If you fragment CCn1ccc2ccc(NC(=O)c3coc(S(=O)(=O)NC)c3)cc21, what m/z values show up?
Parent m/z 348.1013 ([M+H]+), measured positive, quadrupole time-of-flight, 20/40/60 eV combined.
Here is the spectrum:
Major (>30%) at m/z 188.002 [C6H6NO4S+], 348.101 [C16H18N3O4S+].
Moderate (5-30%) at m/z 83.013, 133.053, 144.081 [C10H10N+], 159.092 [C10H11N2+], 168.068, 169.077 [C11H9N2+], 197.071 [C12H9N2O+], 197.107 [C13H13N2+], 225.102 [C14H13N2O+], 253.097 [C15H13N2O2+].
CCS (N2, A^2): 189.2
